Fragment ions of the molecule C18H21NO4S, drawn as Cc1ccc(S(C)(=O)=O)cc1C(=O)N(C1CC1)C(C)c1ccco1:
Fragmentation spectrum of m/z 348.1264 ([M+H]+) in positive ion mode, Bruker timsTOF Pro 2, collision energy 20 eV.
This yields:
95.049 [100]  197.028 [19]  254.085 [7]  348.125 [5]
Ion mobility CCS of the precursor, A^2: 191.9
